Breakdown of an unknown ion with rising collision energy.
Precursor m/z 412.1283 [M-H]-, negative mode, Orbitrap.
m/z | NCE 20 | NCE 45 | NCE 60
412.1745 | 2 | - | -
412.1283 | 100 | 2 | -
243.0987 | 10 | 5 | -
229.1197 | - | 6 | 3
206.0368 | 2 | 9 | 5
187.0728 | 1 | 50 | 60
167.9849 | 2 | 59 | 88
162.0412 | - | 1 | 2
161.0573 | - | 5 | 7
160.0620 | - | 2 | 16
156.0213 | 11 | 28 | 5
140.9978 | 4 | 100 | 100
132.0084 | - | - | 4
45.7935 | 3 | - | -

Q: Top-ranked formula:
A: C19H20ClN7O2
Q: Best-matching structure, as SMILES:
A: COc1ccc(Cl)cc1NC(=O)C1CCCN(c2cc(-n3cncn3)ncn2)C1
